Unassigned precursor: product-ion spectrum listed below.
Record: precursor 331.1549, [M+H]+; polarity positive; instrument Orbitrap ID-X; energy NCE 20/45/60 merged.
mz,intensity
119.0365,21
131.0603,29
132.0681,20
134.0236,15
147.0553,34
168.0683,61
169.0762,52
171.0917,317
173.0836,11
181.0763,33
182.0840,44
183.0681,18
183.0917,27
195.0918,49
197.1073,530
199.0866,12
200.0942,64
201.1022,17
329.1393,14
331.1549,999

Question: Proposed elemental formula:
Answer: C20H18N4O
Question: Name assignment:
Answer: 2-(1-{furo[3,2-c]pyridin-4-yl}piperidin-4-yl)-1,8-naphthyridine
Question: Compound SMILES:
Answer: c1cc2cccnc2nc1C1CCN(c2nccc3occc23)CC1
